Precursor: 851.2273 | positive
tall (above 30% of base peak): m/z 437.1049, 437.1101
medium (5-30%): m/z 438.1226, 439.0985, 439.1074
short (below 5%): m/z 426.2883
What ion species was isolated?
[2M+Na]+
Give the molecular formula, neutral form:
C20H22N4O2S2
DBE:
12
Instrument:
Bruker timsTOF Pro 2
Energy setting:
20 eV
CCS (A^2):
285.1
